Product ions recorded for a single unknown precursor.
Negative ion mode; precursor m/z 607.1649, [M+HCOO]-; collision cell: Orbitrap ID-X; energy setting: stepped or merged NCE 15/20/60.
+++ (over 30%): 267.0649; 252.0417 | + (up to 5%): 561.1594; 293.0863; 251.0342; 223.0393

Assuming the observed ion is [M+HCOO]-, M is 607.1649 - 44.9982 = 562.1667 Da.
5 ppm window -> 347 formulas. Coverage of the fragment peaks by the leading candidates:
C21H26ClF3N8O5 0.0 ppm, 100%
C24H30N6O6S2 -0.2 ppm, 100%
C35H22F4N2O -0.2 ppm, 100%
C26H33F3O6S2 -0.7 ppm, 100%
C27H30O13 -3.5 ppm, 100%
Result: C27H30O13 (-3.5 ppm, RDBE 13). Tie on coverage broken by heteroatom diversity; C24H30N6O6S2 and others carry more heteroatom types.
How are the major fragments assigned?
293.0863 C11H17O9-, loss of C17H14O6
267.0649 C16H11O4-, loss of C12H20O11
252.0417 C15H8O4-, loss of C13H23O11
Proposed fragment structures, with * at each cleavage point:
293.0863 *C1OC(CO)C(O)C(O)C1OC1OCC(O)(CO)C1O
267.0649 *Oc1ccc2c(=O)c(-c3ccc(OC)cc3)coc2c1
252.0417 *Oc1ccc(-c2coc3cc(O*)ccc3c2=O)cc1
Which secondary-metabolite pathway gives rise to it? Shikimates and Phenylpropanoids; Isoflavonoids; Isoflavones
Which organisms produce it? Spatholobus suberectus, Glycyrrhiza uralensis
We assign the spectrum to Glycyroside, formula C27H30O13, SMILES o1cc(-c2ccc(OC)cc2)c(=O)c2ccc(OC3OC(CO)C(O)C(O)C3OC3OCC(O)(CO)C3O)cc12.
